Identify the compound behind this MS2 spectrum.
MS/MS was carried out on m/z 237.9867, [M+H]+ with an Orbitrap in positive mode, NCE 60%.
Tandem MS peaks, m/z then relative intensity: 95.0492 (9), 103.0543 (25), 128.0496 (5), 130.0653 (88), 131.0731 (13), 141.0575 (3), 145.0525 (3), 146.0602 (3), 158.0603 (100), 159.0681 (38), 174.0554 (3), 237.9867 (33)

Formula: C10H8BrNO
Name: Tilbroquinol
Smiles: Cc1cc(Br)c(O)c2ncccc12
